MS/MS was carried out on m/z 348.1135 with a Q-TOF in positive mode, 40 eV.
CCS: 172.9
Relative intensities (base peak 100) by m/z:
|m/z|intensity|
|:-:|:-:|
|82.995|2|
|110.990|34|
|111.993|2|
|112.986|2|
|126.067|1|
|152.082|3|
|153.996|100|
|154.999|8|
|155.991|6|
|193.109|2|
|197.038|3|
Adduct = [M+H]+
Formula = C15H17N5O3S
Smiles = COc1ccnc(N2CCN(C(=O)c3ccc(C(N)=O)s3)CC2)n1
